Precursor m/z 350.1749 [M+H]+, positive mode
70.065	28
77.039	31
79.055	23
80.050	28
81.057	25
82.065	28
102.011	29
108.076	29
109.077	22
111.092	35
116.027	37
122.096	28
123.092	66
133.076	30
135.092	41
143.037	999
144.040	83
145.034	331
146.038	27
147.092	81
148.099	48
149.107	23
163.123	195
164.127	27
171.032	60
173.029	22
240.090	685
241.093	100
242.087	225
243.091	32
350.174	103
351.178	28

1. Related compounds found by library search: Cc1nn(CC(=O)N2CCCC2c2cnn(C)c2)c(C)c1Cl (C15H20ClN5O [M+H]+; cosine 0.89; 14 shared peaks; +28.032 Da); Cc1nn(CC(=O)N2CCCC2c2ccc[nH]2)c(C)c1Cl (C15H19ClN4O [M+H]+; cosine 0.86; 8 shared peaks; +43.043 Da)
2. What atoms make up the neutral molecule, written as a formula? C17H24ClN5O
3. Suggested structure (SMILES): C(C(=O)N1CCCC1c1c(C)nn(C)c1C)n1nc(C)c(Cl)c1C
4. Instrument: Bruker timsTOF Pro 2
5. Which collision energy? 20/40/60 eV combined
6. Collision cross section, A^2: 179.6
